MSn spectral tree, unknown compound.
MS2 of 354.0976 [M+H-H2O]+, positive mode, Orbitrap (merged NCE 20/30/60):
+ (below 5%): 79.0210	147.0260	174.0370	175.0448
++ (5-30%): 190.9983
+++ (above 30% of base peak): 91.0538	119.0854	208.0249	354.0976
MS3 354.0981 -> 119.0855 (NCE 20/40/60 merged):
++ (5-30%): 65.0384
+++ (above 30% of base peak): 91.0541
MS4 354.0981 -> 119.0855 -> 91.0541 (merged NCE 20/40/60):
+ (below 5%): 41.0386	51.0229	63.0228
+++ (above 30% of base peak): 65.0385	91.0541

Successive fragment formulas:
C20H20NOS2+ -(C11H9NOS2)-> C9H11+ -(C2H4)-> C7H7+
Question: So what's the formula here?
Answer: C20H21NO2S2
Question: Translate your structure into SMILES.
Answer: c1cc(C(O)c2ccc(CNC(=O)C(CC)c3ccccc3)s2)cs1
